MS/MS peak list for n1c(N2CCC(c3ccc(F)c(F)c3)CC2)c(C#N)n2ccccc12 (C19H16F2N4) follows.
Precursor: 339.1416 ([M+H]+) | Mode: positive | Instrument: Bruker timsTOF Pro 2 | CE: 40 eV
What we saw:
strong (>30%): 171.0670 [C9H7N4+]
medium (5-30%): 127.0358 [C7H5F2+] 153.0513 [C9H7F2+] 169.0514 [C9H5N4+] 197.0826 [C11H9N4+] 339.1419 [C19H17F2N4+]
weak (<5%): 144.0556 [C8H6N3+] 159.0675 [C8H7N4+]
Ion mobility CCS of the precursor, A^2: 184.7
